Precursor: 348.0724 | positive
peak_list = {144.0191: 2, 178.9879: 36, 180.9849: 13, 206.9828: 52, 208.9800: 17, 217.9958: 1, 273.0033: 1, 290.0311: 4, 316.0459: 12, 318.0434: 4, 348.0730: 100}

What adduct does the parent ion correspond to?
[M+H]+
State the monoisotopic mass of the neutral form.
347.0648
What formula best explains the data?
C14H13ClF3N3O2
Precursor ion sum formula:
C14H14ClF3N3O2+
Major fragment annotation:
316.0459 C13H10ClF3N3O+, 290.0311 C11H8ClF3N3O+, 206.9828 C8H3ClF3O+, 178.9879 C7H3ClF3+
Mass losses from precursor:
CH4O (methanol) to 316.0459
double_bond_equivalents:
8
Output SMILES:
COCCn1cc(NC(=O)c2cc(Cl)cc(C(F)(F)F)c2)cn1
Which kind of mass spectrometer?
Bruker timsTOF Pro 2
Collision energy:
20/40/60 eV combined
CCS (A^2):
184.0
